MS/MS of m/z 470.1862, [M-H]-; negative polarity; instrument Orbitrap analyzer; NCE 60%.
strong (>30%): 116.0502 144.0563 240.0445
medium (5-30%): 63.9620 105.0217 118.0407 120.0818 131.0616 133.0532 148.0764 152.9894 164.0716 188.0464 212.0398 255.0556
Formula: C23H29N5O4S
Smiles: CCc1ccccc1NC(=O)C1CCCCN1S(=O)(=O)c1ccc2c(c1)nnn2CCOC
